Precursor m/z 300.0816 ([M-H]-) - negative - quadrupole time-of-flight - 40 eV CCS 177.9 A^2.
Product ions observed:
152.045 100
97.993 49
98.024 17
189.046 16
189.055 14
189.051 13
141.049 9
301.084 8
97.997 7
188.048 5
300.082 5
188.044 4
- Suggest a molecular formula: C15H15N3O2S
- Please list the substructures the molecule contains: amide; lactam; benzene ring; thiazole
- Best-matching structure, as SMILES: c1(Cc2csc(NC(=O)C3CNC(=O)C3)n2)ccccc1
